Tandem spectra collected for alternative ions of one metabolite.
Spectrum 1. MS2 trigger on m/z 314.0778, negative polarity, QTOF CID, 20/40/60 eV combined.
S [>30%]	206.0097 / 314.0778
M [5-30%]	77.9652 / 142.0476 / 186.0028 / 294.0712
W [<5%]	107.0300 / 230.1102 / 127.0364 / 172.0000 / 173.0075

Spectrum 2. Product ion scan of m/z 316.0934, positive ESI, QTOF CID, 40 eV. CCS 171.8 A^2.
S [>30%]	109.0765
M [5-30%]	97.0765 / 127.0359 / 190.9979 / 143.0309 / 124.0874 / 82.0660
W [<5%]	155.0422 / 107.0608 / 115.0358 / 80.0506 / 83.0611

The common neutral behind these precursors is 315.0851 from 314.0778 as [M-H]-; 315.0861 from 316.0934 as [M+H]+.
FORMULA: C13H15F2N3O2S
FRAGMENTS: from the [M+H]+ precursor, 190.9979 C7H5F2O2S+, 127.0359 C7H5F2+, 124.0874 C6H10N3+, 109.0765 C6H9N2+, 97.0765 C5H9N2+
SMILES: Cc1cc(F)c(S(=O)(=O)NCc2cnn(C)c2C)cc1F
NAME: N-[(1,5-dimethyl-1H-pyrazol-4-yl)methyl]-2,5-difluoro-4-methylbenzene-1-sulfonamide
